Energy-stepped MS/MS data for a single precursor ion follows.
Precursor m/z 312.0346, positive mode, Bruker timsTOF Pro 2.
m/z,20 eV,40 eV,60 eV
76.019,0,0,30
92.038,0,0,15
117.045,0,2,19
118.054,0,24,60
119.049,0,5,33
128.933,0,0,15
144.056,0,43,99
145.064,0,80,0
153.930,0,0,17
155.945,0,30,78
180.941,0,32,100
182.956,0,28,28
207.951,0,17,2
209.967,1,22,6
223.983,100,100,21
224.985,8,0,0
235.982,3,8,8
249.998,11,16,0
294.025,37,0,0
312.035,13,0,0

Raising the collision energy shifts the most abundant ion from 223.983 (C8H7BrN3+) to 180.941 (C6H2BrN2+).
Question: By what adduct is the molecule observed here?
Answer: [M+H]+
Question: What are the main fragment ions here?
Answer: 294.025 C12H13BrN3O+; 249.998 C10H9BrN3+; 223.983 C8H7BrN3+; 209.967 C7H5BrN3+; 207.951 C7H3BrN3+; 182.956 C6H4BrN2+; 180.941 C6H2BrN2+; 155.945 C5H3BrN+
Question: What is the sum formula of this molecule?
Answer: C12H14BrN3O2
Question: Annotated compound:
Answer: 5-bromo-2-[2-(1-hydroxyethyl)morpholin-4-yl]pyridine-3-carbonitrile
Question: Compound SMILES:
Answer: CC(O)C1CN(c2ncc(Br)cc2C#N)CCO1
